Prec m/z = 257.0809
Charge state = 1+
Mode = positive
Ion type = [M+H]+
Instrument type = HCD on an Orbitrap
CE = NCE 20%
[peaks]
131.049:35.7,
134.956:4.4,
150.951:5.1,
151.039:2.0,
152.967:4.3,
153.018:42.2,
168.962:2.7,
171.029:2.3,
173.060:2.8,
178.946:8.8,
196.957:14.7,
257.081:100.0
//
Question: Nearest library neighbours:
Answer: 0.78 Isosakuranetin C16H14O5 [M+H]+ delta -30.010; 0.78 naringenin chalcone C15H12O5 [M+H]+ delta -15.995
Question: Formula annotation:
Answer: C15H12O4
Question: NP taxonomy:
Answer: Shikimates and Phenylpropanoids > Flavonoids > Chalcones
Question: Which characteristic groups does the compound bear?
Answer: ketone; phenol; benzene ring
Question: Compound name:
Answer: Pinocembrin chalcone
Question: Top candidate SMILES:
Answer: c1ccccc1C=CC(=O)c1c(O)cc(O)cc1O
Question: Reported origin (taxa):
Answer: Populus szechuanica, Populus laurifolia, among others
